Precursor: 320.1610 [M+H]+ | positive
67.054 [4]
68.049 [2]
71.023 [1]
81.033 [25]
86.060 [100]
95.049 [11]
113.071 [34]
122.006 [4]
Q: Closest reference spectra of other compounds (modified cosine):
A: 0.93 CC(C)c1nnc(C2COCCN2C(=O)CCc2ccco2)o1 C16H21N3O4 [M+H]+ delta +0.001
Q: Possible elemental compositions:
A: C16H21N3O4 (+1.6 ppm), C14H26NO5P (-3.6 ppm), C10H22N7O3P (+4.9 ppm), C11H21F4N3O3 (+5.7 ppm), C17H22FN3S (+5.9 ppm); 30 CHNOPSFCl formulas within 10 ppm
Q: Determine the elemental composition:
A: C16H21N3O4
Q: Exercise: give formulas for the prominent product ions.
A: 113.071 C5H9N2O+; 95.049 C6H7O+; 86.060 C4H8NO+; 81.033 C5H5O+; 67.054 C5H7+
Q: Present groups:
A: amide, morpholine, furan
Q: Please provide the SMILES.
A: CC(C)c1nnc(C2COCCN2C(=O)CCc2ccoc2)o1
Q: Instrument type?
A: Bruker timsTOF Pro 2
Q: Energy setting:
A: 60 eV
Q: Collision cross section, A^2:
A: 169.1
